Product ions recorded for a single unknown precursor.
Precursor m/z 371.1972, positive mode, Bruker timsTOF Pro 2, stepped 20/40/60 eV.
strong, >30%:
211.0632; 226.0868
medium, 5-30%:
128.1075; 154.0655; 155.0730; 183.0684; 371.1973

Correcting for [M+H]+, the parent compound comes out at 371.1972 - 1.0073 = 370.1899 Da.
Even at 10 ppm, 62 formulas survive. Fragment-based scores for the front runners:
C21H26N2O4 +1.8 ppm, 100%
C15H27N6O3P +4.6 ppm, 56%
C14H23FN8O3 +6.0 ppm, 56%
Preferred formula C21H26N2O4 -- +1.8 ppm, RDBE 10, strongest fragment support.
Consistent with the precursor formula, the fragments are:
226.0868 C14H12NO2+, loss of C7H15NO2
211.0632 C13H9NO2+, loss of C8H18NO2
183.0684 C12H9NO+, loss of C9H18NO3
154.0655 C11H8N+, loss of C10H19NO4
128.1075 C7H14NO+, loss of C14H13NO3
Candidate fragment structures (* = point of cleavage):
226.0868 *C(=O)c1ccccc1Nc1ccccc1OC
211.0632 *Oc1ccccc1Nc1ccccc1C(*)=O
183.0684 *Oc1ccccc1Nc1ccccc1*
128.1075 *CCC1(CN*)CCOC1
The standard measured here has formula C21H26N2O4 and structure COc1ccccc1Nc1ccccc1C(=O)NCC1(CCO)CCOC1.
